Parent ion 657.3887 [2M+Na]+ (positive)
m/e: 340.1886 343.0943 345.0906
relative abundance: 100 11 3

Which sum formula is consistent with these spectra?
C19H27NO3
Elemental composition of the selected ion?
C38H54N2NaO6+
Exercise: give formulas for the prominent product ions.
340.1886 C19H27NNaO3+
MS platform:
Bruker timsTOF Pro 2
CE:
40 eV
Collision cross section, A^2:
257.5
